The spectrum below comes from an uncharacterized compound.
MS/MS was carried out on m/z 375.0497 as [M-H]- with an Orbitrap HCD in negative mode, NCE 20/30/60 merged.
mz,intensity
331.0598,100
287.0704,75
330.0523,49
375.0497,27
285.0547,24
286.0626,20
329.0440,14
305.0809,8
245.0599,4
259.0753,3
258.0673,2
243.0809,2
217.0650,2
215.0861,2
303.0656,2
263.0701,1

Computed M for [M-H]-: 375.0497 + 1.0073 = 376.0570
89 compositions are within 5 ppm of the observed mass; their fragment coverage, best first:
C21H12O7 -3.5 ppm, 97%
C9H18ClF4N2O5P -2.2 ppm, 93%
C9H12F4N6O4S -1.9 ppm, 92%
C11H18F2N2O6S2 -1.2 ppm, 83%
Looks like C21H12O7 is the answer: fragments fit, -3.5 ppm, RDBE 16.
With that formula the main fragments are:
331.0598 C20H11O5-, loss of carbon dioxide (CO2)
330.0523 C20H10O5-, loss of CHO2
329.0440 C20H9O5-, loss of formic acid (or H2O + CO) (CH2O2)
287.0704 C19H11O3-, loss of C2O4
286.0626 C19H10O3-, loss of C2HO4
285.0547 C19H9O3-, loss of C2H2O4
Fragment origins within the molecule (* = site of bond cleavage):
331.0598 *c1ccc2c(c1)C1(OC2=O)c2ccc(O)cc2Oc2cc(O)ccc21
330.0523 *c1ccc2c(c1)C1(OC2=O)c2ccc(O)cc2Oc2cc(O)ccc21
329.0440 *c1ccc2c(c1)C1(OC2=O)c2ccc(O)cc2Oc2cc(O)ccc21
Identification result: 6-Carboxyfluorescein (C21H12O7) with SMILES O=C(O)c1ccc2c(c1)C1(OC2=O)c2ccc(O)cc2Oc2cc(O)ccc21.
